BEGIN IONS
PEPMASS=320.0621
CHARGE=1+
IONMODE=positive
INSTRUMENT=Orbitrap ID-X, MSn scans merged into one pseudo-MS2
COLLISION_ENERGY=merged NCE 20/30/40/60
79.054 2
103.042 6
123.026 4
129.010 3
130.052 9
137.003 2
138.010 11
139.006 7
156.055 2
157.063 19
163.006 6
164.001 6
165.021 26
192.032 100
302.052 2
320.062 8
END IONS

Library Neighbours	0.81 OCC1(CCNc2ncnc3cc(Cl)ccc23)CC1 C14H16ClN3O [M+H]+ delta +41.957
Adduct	[M+H]+
Neutral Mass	319.0546
Formula	C15H14ClN3OS
Fragments	192.032 C9H7ClN3+; 165.021 C8H6ClN2+; 157.063 C9H7N3+
Smiles	OC(CCNc1ncnc2ccc(Cl)cc12)c1ccsc1
